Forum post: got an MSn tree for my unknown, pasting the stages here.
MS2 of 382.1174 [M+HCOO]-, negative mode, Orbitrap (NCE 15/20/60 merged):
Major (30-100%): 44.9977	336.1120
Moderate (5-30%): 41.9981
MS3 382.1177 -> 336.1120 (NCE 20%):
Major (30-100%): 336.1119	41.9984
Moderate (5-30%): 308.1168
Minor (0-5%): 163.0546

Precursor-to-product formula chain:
C17H21ClN3O5- -(CH2O2)-> C16H19ClN3O3-
Q: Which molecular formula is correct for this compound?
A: C16H20ClN3O3
Q: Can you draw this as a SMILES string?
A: CC1CCN(C(=O)c2cc(N3CCNC3=O)ccc2Cl)CC1O
